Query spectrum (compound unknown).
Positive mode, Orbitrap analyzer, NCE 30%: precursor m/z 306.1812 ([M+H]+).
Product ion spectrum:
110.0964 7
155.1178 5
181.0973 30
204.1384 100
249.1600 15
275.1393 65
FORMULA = C16H23N3O3
SMILES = CNC(=O)NC(=O)CN1CCC(COc2ccccc2)CC1
